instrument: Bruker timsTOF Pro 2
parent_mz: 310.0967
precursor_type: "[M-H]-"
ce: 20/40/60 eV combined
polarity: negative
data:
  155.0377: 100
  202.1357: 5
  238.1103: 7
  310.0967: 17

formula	C14H18ClN3O3
smiles	CC(C)c1ncc(Cl)c(C(=O)N2CCCCC2C(=O)O)n1
name	1-[5-chloro-2-(propan-2-yl)pyrimidine-4-carbonyl]piperidine-2-carboxylic acid
